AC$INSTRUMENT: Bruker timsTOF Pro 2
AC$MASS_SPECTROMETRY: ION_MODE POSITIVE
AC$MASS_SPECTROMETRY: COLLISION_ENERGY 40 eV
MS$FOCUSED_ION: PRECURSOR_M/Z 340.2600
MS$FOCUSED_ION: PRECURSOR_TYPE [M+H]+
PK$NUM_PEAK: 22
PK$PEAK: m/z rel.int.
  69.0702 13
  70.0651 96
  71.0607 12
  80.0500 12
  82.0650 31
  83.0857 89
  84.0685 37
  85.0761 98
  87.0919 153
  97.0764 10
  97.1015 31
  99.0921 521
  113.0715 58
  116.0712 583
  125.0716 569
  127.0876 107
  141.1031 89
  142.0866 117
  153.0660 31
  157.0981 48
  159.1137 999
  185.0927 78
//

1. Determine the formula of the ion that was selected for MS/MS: C18H34N3O3+
2. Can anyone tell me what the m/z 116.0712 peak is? C5H10NO2+
3. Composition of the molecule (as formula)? C18H33N3O3
4. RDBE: 4
5. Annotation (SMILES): CCC1(CC)CCC(NC(=O)N2CCN(C(=O)COC)CC2)CC1
6. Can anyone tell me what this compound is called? N-(4,4-diethylcyclohexyl)-4-(2-methoxyacetyl)piperazine-1-carboxamide
